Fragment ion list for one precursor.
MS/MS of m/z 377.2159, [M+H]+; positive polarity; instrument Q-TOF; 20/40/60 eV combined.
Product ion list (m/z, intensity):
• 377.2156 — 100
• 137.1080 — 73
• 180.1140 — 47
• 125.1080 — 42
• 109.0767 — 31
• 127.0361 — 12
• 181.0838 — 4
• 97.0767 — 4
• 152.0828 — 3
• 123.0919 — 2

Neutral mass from [M+H]+: 377.2159 - 1.0073 = 376.2086 Da.
Of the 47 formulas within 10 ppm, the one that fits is C20H26F2N4O (+3.1 ppm, RDBE 9).
Going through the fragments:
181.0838 C11H11F2+, loss of C9H16N4O
180.1140 C9H14N3O+, loss of C11H13F2N
152.0828 C7H10N3O+, loss of C13H17F2N
127.0361 C7H5F2+, loss of C13H22N4O
125.1080 C7H13N2+, loss of C13H14F2N2O
97.0767 C5H9N2+, loss of C15H18F2N2O
Explained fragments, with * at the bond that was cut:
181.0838 *C1(c2ccc(F)cc2F)CCCC1
180.1140 *C(=O)NCc1c(C)nn(CC)c1C
152.0828 *C(=O)NCc1c(C)nn(*)c1C
125.1080 *c1c(C)nn(CC)c1C
Record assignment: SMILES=CCn1nc(C)c(CNC(=O)NC2(c3ccc(F)cc3F)CCCC2)c1C; formula=C20H26F2N4O
